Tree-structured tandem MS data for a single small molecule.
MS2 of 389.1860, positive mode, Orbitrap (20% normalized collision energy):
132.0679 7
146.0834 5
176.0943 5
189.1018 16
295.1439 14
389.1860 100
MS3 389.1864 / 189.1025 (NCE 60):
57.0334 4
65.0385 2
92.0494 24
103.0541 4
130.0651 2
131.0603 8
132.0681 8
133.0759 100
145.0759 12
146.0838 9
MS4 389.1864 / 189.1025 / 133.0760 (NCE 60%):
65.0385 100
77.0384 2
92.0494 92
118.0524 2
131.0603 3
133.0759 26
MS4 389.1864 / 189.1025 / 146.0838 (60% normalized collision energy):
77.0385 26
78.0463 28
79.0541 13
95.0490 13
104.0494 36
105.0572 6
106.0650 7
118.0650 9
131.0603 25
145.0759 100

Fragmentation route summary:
C24H25N2O3+, minus C13H12O2 gives C11H13N2O+, minus C3H4O gives C8H9N2+
C24H25N2O3+, minus C13H12O2 gives C11H13N2O+, minus C2H3O gives C9H10N2+
{"adduct": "[M+H]+", "formula": "C24H24N2O3", "smiles": "Cc1ccc(OCC(O)Cn2c(COc3ccccc3)nc3ccccc32)cc1"}
